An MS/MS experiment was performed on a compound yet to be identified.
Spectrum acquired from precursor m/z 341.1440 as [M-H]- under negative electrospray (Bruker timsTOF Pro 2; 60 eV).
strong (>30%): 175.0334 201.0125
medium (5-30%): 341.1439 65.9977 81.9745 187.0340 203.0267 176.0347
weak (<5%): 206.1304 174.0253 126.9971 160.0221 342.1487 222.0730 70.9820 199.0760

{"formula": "C18H22N4OS", "smiles": "CN1C2CCC1CN(C(=O)Nc1cc(-c3ccccc3)ns1)CC2"}
